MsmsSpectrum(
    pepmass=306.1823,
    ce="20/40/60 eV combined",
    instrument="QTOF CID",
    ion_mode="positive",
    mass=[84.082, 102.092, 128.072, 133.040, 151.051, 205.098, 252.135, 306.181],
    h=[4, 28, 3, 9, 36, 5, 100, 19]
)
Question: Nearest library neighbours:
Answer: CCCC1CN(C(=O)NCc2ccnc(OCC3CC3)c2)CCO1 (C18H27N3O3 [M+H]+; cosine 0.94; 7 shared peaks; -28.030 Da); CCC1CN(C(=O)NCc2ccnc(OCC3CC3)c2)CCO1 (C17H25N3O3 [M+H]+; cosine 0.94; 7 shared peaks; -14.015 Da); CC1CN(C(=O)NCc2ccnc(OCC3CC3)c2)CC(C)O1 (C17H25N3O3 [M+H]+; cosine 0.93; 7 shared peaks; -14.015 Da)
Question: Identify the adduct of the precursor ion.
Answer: [M+H]+
Question: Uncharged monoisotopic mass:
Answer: 305.1739
Question: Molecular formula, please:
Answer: C16H23N3O3
Question: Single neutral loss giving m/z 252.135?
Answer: C4H6
Question: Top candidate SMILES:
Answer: CC1CN(C(=O)NCc2ccnc(OCC3CC3)c2)CCO1
